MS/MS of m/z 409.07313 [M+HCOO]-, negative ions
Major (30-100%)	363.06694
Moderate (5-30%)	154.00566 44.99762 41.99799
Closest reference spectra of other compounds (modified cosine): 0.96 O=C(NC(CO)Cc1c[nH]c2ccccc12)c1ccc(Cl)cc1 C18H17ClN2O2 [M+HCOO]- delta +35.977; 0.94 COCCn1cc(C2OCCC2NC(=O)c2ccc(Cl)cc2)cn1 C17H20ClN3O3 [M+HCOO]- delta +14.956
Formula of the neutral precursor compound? C18H18Cl2N2O2
Identify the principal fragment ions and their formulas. 363.06694 C18H17Cl2N2O2-; 41.99799 CNO-
So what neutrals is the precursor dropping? CH2O2 (formic acid from the adduct) to 363.06694
Any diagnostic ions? 41.99799 = cyanate
Notes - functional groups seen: amide; benzene ring; aryl chloride
Suggested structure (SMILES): O=C(NCCCCNC(=O)c1cccc(Cl)c1)c1cccc(Cl)c1
Instrument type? Orbitrap ID-X
Collision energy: merged NCE 15/20/60
